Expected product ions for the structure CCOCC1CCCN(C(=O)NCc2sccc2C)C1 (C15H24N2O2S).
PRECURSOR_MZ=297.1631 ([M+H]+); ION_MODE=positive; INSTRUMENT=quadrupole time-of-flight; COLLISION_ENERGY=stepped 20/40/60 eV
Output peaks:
MZ, Height
170.118, 100
111.026, 48
126.092, 28
98.097, 15
116.071, 15
124.076, 14
199.144, 13
142.087, 13
96.081, 9
88.039, 4
155.118, 4
144.138, 3
